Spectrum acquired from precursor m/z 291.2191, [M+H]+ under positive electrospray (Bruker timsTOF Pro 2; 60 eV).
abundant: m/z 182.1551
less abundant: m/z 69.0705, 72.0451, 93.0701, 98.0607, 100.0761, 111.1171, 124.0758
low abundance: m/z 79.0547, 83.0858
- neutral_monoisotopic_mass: 290.2107
- Report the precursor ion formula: C16H27N4O+
- Main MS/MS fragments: 182.1551 C11H20NO+, 100.0761 C5H10NO+, 69.0705 C5H9+
- What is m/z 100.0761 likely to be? C5H10NO+
- Product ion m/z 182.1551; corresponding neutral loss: C5H7N3
- Molecular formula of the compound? C16H26N4O
- Unsaturation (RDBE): 6
- Present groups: amide
- Give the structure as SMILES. CCC1CCC(C(=O)NCCn2cnnc2C2CC2)CC1
